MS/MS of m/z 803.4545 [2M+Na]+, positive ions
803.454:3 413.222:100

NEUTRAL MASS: 390.2319
FORMULA: C22H31FN2O3
PRECURSOR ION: C44H62F2N4NaO6+
FRAGMENTS: 413.222 C22H31FN2NaO3+
INSTRUMENT: Bruker timsTOF Pro 2
COLLISION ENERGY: stepped 20/40/60 eV
CCS: 281.1
